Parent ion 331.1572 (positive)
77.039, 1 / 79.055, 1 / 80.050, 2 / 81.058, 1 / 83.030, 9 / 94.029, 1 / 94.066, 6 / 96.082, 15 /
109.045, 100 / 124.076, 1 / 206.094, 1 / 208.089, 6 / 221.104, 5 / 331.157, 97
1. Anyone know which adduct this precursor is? [M+H]+
2. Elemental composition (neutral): C17H19FN4O2
3. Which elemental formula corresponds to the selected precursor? C17H20FN4O2+
4. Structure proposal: O=C(Cc1noc(C23CCC2CNC3)n1)NCc1cccc(F)c1
5. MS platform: Bruker timsTOF Pro 2
6. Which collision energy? stepped 20/40/60 eV
7. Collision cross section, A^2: 173.3
